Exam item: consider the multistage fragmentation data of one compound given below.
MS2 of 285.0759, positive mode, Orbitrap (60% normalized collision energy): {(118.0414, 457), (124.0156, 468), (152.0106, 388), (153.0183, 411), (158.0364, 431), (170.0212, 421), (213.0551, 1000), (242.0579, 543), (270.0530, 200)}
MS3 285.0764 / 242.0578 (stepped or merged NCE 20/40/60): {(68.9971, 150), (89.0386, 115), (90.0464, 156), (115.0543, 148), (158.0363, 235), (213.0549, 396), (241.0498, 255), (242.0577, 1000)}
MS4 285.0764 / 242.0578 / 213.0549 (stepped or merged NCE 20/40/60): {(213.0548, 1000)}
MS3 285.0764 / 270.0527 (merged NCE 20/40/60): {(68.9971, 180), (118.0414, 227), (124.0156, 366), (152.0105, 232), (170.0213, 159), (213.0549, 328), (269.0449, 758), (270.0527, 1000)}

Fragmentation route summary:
C16H13O5+, minus C2H3O gives C14H10O4+, minus CHO gives C13H9O3+
C16H13O5+, minus CH3 gives C15H10O5+
adduct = [M+H]+
formula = C16H12O5
np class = Shikimates and Phenylpropanoids; Isoflavonoids
smiles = c1(-c2coc3cc(O)cc(O)c3c2=O)ccc(OC)cc1
name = biochanin A
main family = Fabaceae
